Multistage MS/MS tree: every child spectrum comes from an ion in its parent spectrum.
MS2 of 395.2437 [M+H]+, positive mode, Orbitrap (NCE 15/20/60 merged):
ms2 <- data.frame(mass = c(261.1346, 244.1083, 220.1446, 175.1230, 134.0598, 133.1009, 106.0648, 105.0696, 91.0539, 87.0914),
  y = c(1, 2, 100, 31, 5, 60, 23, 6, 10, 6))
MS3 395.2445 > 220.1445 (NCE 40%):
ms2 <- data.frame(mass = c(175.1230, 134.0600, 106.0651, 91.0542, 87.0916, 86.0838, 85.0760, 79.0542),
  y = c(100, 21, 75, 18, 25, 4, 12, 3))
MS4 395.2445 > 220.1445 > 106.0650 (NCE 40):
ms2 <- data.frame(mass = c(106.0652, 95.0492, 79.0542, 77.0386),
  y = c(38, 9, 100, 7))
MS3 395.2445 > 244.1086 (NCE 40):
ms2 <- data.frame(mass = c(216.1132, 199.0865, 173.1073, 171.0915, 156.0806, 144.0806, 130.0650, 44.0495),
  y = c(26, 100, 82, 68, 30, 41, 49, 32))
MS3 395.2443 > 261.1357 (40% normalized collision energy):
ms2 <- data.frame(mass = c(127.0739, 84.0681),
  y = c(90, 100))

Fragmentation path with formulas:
C23H31N4O2+ -(C11H13NO)-> C12H18N3O+ -(C5H10N2O)-> C7H8N+
C23H31N4O2+ -(C10H17N)-> C13H14N3O2+
C23H31N4O2+ -(C10H14)-> C13H17N4O2+
Formula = C23H30N4O2
Smiles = Cc1cc(C)c(CNC(=O)N2CCN(C(C(N)=O)c3ccccc3)CC2)c(C)c1
